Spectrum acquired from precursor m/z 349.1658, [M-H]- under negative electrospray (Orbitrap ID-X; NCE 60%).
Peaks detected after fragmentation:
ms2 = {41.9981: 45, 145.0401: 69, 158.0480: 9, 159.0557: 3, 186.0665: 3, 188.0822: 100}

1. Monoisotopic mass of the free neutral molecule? 350.1743
2. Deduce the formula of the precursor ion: C20H21N4O2-
3. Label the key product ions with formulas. 188.0822 C10H10N3O-; 145.0401 C8H5N2O-; 41.9981 CNO-
4. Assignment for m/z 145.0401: C8H5N2O-
5. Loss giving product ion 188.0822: C10H11NO
6. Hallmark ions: 41.9981 = cyanate
7. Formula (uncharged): C20H22N4O2
8. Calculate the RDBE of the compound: 12
9. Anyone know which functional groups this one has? urea, benzene ring, pyrimidine
10. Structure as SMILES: C(=O)(NCCc1cccc(C)c1)N(C)Cc1nc2ccccc2c(=O)[nH]1
